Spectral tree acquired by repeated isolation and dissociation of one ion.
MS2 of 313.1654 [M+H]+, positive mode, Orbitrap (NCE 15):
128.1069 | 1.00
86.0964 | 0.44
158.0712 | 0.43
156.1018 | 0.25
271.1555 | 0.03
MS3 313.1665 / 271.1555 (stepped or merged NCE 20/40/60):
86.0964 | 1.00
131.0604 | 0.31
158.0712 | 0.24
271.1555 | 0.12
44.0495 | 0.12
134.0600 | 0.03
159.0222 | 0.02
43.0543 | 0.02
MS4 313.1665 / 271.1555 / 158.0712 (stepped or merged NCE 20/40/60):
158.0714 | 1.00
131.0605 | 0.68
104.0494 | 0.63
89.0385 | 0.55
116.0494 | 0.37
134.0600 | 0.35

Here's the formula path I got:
C17H21N4O2+, minus C2H2O gives C15H19N4O+, minus C6H11NO gives C9H8N3+
Formula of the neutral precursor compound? C17H20N4O2. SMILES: CC(=O)NC(CC(C)C)c1nc(-c2ccc3[nH]ccc3c2)no1.
